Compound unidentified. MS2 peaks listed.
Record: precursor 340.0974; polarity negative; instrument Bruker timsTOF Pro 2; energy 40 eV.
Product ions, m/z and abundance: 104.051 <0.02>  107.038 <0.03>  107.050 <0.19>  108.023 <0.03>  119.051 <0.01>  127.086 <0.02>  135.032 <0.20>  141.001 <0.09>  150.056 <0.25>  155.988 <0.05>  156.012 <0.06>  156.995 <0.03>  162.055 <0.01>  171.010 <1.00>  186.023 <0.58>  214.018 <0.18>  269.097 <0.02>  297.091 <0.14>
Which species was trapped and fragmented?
[M-H]-
Neutral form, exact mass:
341.1045
Give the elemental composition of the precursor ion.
C14H18N3O5S-
Which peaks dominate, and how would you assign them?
297.091 C13H17N2O4S-, 214.018 C8H8NO4S-, 186.023 C7H8NO3S-, 156.012 C6H6NO2S-, 150.056 C8H8NO2-, 141.001 C6H5O2S-, 107.050 C7H7O-, 107.038 C6H5NO-
Give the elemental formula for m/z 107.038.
C6H5NO-
Annotated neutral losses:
CHNO (isocyanic acid) to 297.091
Which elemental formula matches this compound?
C14H19N3O5S
How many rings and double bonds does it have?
7
Substructures:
amide; lactam; methoxy; sulfonamide; benzene ring
Proposed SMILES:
COc1ccc(S(=O)(=O)NC2CCCCNC2=O)cc1C(N)=O
